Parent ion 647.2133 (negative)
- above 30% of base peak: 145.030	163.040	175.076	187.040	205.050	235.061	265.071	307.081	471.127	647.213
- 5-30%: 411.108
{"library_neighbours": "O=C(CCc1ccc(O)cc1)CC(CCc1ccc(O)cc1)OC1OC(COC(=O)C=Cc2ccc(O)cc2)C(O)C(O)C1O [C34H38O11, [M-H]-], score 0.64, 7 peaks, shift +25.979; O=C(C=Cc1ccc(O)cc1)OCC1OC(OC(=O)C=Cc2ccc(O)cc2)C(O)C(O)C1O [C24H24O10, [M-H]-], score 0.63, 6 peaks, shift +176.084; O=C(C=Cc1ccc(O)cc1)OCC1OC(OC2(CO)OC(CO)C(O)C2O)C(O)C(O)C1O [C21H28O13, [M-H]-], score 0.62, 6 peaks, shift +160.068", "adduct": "[M-H]-", "formula": "C35H36O12", "fragments": "307.081 C15H15O7-; 187.040 C11H7O3-; 175.076 C11H11O2-", "groups": "ester; phenol; alcohol; benzene ring", "smiles": "CC1CC(OC2OC(COC(=O)C=Cc3ccc(O)cc3)C(OC(=O)C=Cc3ccc(O)cc3)C(O)C2O)Cc2cc(O)cc(O)c21", "name": "feroxin B", "instrument": "Orbitrap ID-X", "collision_energy": "20% (normalized)"}
